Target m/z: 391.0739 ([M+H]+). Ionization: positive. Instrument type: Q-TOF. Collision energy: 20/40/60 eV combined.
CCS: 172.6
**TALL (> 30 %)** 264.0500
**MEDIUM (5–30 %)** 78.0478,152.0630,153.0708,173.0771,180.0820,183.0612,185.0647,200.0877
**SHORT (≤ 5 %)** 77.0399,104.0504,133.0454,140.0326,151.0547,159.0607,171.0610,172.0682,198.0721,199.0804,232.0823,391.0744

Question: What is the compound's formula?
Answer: C16H14F4N2O3S
Question: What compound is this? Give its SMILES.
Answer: CN(Cc1cccc(NS(=O)(=O)c2ccccc2F)c1)C(=O)C(F)(F)F
Question: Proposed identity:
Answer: 2,2,2-trifluoro-N-{[3-(2-fluorobenzenesulfonamido)phenyl]methyl}-N-methylacetamide
